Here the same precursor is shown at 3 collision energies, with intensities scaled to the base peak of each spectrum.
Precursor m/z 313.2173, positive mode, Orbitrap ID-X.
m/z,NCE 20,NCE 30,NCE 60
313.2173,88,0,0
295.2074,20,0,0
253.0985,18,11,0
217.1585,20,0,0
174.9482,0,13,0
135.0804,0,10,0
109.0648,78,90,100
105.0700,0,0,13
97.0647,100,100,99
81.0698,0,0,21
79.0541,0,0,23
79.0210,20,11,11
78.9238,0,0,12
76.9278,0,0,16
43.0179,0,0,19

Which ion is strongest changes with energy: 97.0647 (C6H9O+) at the low end, 109.0648 (C7H9O+) at the high end.
Adduct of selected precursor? [M+H]+. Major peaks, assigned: 295.2074 C21H27O+; 217.1585 C15H21O+; 135.0804 C9H11O+; 109.0648 C7H9O+; 105.0700 C8H9+; 97.0647 C6H9O+; 81.0698 C6H9+; 79.0541 C6H7+. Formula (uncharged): C21H28O2. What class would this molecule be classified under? Steroids and steroid derivatives / Oxosteroids. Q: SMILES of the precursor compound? C(C)(=O)C1=CCC2C3CCC4=CC(=O)CCC4(C)C3CCC12C. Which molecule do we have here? 16-Dehydroprogesterone.
